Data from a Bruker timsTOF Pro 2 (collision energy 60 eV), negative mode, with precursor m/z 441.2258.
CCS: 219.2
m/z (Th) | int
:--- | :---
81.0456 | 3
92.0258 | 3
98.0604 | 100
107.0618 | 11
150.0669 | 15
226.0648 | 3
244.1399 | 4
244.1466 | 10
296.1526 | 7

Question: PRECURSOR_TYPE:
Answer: [M+HCOO]-
Question: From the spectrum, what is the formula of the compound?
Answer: C21H28N6O2
Question: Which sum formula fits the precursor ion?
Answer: C22H29N6O4-
Question: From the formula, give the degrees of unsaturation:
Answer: 11
Question: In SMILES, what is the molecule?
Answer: Cn1cncc1C1CN(C(=O)c2cnn(C3CC3)c2)CC1CNC(=O)C1(C)CC1
